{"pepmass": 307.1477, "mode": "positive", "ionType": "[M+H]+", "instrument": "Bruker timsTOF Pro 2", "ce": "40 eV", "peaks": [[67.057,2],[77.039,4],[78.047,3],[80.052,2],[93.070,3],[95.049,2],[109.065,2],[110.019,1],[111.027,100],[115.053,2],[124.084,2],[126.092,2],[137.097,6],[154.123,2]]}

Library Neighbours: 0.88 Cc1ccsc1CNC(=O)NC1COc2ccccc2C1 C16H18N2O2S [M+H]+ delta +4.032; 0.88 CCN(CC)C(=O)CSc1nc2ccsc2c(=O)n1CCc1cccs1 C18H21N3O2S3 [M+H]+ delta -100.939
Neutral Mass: 306.1402
Formula: C16H22N2O2S
Precursor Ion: C16H23N2O2S+
Fragments: 137.097 C9H13O+, 111.027 C6H7S+, 77.039 C6H5+
Smiles: Cc1ccc(CNC(=O)NC2C3CCOC3C23CCC3)s1
